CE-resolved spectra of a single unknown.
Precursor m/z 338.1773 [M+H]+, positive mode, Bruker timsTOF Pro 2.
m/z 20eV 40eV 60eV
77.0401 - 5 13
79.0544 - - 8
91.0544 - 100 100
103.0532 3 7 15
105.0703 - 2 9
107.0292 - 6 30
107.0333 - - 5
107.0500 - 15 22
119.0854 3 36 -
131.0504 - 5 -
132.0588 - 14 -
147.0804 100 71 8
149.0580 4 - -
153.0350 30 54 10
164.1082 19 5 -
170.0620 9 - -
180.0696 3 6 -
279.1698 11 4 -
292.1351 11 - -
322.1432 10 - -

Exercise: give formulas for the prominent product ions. 292.1351 C16H19FNO3+, 153.0350 C8H6FO2+, 119.0854 C9H11+, 107.0292 C7H4F+, 103.0532 C8H7+, 91.0544 C7H7+
Neutral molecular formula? C18H24FNO4
Deduced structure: CCOC1CC(NC(=O)c2ccc(CO)c(F)c2)C12CCOCC2
